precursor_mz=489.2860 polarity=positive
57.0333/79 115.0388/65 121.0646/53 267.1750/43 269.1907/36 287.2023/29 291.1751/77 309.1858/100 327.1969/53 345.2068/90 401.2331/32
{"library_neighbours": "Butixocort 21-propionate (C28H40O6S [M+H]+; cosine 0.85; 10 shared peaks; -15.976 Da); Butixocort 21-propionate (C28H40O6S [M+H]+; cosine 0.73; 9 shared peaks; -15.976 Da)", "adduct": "[M+H]+", "candidate_formulas": "C21H46ClFN4OS2 (+0.3 ppm), C26H45FO3S2 (-1.4 ppm), C19H45N4O6PS (-2.1 ppm), C28H40O7 (+2.7 ppm); 73 CHNOPSFCl formulas within 5 ppm", "formula": "C28H40O7", "fragments": "345.2068 C21H29O4+; 327.1969 C21H27O3+; 309.1858 C21H25O2+; 115.0388 C5H7O3+; 57.0333 C3H5O+", "groups": "ester, ketone, alcohol, steroid-type tetracycle", "smiles": "CCCC(=O)OC1(C(=O)COC(=O)CC)CCC2C3CCC4=CC(=O)CCC4(C)C3C(O)CC21C", "name": "Hydrocortisone buteprate", "instrument": "Orbitrap ID-X", "collision_energy": "NCE 20"}
